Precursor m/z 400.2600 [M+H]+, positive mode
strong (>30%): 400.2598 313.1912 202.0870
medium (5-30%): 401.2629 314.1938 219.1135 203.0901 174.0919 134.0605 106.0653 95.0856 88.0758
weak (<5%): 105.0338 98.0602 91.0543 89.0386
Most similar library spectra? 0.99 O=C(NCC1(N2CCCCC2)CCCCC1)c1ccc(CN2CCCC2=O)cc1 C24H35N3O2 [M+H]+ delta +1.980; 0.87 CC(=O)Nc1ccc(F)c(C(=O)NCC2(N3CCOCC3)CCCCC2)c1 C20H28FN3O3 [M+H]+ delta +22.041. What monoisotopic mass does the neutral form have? 399.2522. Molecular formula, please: C23H33N3O3. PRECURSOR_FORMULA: C23H34N3O3+. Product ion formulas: 313.1912 C19H25N2O2+; 219.1135 C12H15N2O2+; 202.0870 C12H12NO2+; 174.0919 C11H12NO+; 134.0605 C8H8NO+; 106.0653 C7H8N+; 95.0856 C7H11+; 88.0758 C4H10NO+. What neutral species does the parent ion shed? C4H9NO (morpholine) to 313.1912. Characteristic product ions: 91.0543 = benzyl/tropylium. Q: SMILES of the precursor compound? O=C(NCC1(N2CCOCC2)CCCCC1)c1ccc(CN2CCCC2=O)cc1. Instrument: Bruker timsTOF Pro 2. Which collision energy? stepped 20/40/60 eV. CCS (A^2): 208.1.
